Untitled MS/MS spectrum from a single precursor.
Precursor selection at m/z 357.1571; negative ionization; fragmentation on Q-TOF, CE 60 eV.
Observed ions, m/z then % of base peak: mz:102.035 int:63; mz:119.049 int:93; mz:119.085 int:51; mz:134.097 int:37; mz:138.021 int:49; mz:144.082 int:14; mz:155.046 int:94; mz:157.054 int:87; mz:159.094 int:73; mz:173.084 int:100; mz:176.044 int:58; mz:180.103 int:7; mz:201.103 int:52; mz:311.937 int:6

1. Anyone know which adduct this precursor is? [M-H]-
2. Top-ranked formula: C18H22N4O4
3. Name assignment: 3-hydroxy-1-{4-hydroxy-1-[3-(propan-2-yl)phenyl]-1H-pyrazole-3-carbonyl}pyrrolidine-3-carboxamide
4. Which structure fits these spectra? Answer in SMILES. CC(C)c1cccc(-n2cc(O)c(C(=O)N3CCC(O)(C(N)=O)C3)n2)c1
